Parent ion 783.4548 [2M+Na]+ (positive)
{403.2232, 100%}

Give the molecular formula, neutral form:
C21H28N6O
Write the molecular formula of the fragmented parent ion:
C42H56N12NaO2+
Which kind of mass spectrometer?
Bruker timsTOF Pro 2
Collision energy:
40 eV
CCS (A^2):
286.2
